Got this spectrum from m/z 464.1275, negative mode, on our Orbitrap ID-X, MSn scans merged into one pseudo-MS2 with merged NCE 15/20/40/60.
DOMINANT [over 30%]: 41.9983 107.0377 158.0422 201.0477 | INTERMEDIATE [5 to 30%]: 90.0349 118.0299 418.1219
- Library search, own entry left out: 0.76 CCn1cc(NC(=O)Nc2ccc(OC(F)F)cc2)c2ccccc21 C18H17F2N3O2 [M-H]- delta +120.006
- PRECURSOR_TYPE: [M+HCOO]-
- Determine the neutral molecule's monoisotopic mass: 419.1293
- Formulas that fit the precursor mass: C20H19F2N3O5 (0.0 ppm), C19H25F3NO2PS (-0.7 ppm), C15H29Cl2FN3O3P (-3.5 ppm); 98 CHNOPSFCl formulas within 5 ppm
- Elemental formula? C20H19F2N3O5
- Assign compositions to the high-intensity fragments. 418.1219 C20H18F2N3O5-, 201.0477 C8H7F2N2O2-, 158.0422 C7H6F2NO-, 118.0299 C7H4NO-, 107.0377 C6H5NO-, 90.0349 C6H4N-, 41.9983 CNO-
- Structural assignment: O=C(Nc1ccc(OC(F)F)cc1)NC1CC(=O)N(c2ccc3c(c2)OCCO3)C1
